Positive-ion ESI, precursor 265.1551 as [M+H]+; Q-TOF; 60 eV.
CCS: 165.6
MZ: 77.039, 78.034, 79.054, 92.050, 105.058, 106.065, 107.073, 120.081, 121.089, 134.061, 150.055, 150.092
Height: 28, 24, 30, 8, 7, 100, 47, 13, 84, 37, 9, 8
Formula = C14H20N2O3
Rdbe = 6
Smiles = CC(C)c1ccc(C(=O)N2CC(O)CC2CO)cn1
Name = (3R,5S)-5-(hydroxymethyl)-1-[6-(propan-2-yl)pyridine-3-carbonyl]pyrrolidin-3-ol
